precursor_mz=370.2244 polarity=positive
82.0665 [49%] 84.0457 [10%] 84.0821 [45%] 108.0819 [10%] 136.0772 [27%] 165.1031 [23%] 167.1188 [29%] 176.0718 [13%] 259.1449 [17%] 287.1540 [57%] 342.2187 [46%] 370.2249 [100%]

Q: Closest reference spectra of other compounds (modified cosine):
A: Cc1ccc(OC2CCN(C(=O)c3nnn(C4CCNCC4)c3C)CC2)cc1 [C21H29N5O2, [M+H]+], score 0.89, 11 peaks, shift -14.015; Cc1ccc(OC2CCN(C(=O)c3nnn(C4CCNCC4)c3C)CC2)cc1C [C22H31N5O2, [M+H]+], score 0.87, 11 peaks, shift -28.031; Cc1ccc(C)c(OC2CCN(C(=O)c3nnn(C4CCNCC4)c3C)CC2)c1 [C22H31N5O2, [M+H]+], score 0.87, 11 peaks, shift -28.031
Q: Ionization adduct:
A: [M+H]+
Q: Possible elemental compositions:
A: C15H30F3N5S (-0.8 ppm), C20H27N5O2 (+1.8 ppm), C18H32N3O3P (-2.7 ppm), C17H37ClNO3P (-7.7 ppm); 34 CHNOPSFCl formulas within 10 ppm
Q: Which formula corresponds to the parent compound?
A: C20H27N5O2
Q: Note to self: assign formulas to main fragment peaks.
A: 176.0718 C10H10NO2+; 84.0821 C5H10N+; 84.0457 C4H6NO+; 82.0665 C5H8N+
Q: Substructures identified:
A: amide, secondary amine, benzene ring, piperidine
Q: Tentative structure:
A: Cc1c(C(=O)N2CCC(Oc3ccccc3)CC2)nnn1C1CCNCC1
Q: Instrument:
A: Bruker timsTOF Pro 2
Q: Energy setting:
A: 20/40/60 eV combined
Q: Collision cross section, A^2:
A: 208.3
